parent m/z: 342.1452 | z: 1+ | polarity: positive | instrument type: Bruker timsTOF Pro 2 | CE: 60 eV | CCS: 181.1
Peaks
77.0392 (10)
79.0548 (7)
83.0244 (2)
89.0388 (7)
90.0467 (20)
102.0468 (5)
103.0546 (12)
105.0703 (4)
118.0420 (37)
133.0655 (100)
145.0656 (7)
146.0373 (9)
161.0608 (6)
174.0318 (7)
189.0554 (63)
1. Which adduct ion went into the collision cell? [M+H]+
2. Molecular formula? C18H19N3O4
3. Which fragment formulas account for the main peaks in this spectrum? 189.0554 C11H9O3+; 161.0608 C10H9O2+; 146.0373 C7H4N3O+; 145.0656 C10H9O+; 133.0655 C9H9O+; 118.0420 C6H4N3+; 103.0546 C8H7+; 77.0392 C6H5+
4. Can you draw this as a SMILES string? COc1ccc2oc(C(=O)N3CCCC3c3nc(C)no3)c(C)c2c1
